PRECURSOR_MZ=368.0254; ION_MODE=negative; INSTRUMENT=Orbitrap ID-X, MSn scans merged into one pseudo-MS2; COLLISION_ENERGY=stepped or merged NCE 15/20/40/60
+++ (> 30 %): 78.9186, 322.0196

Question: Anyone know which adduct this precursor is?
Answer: [M+HCOO]-
Question: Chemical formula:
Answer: C13H14BrN3O2
Question: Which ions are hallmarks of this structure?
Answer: 78.9186 = bromide
Question: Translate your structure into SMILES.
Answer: O=C(O)c1cc(Br)cc(NCCCn2cccn2)c1
